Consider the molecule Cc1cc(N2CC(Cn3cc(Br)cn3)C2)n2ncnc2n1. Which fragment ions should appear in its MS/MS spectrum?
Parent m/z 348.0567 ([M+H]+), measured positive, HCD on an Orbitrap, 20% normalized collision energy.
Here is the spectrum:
* 162.077   2% C7H8N5+
* 198.987   3% C7H8BrN2+
* 202.109   8% C10H12N5+
* 348.056   100% C13H15BrN7+
